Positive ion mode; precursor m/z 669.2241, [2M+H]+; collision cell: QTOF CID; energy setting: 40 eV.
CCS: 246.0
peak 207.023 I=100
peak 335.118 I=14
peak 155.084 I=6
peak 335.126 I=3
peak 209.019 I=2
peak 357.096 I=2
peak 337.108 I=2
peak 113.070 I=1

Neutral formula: C15H18N4O3S
Structural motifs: amide, piperazine, thiophene, pyrimidine
Candidate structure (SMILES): CC(=O)N1CCN(C(=O)c2sc3ncn(C)c(=O)c3c2C)CC1
Which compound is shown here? 6-(4-acetylpiperazine-1-carbonyl)-3,5-dimethyl-3H,4H-thieno[2,3-d]pyrimidin-4-one
